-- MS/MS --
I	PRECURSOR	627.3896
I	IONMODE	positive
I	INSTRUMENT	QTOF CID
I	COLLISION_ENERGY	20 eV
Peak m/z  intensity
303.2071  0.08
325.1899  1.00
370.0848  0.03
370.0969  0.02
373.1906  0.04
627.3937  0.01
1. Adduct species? [2M+Na]+
2. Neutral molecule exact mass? 302.1994
3. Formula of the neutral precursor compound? C18H26N2O2
